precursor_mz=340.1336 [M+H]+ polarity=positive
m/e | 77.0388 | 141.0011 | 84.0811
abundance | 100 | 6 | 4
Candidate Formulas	C15H19ClFN5O (+0.3 ppm), C15H21N3O4S (+3.1 ppm), C14H23ClFNO5 (+4.3 ppm), C9H22N7O3PS (+6.1 ppm), C14H20F3NO5 (-8.9 ppm); 59 CHNOPSFCl formulas within 10 ppm
Formula	C15H21N3O4S
Precursor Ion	C15H22N3O4S+
Fragments	141.0011 C6H5O2S+, 84.0811 C5H10N+, 77.0388 C6H5+
Diagnostic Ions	77.0388 = phenyl
Smiles	c1(S(=O)(=O)N(C)CC(=O)N2CCC(C)(C(N)=O)C2)ccccc1
Name	3-methyl-1-[2-(N-methylbenzenesulfonamido)acetyl]pyrrolidine-3-carboxamide
Instrument	Bruker timsTOF Pro 2
Collision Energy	60 eV
Ccs	176.1
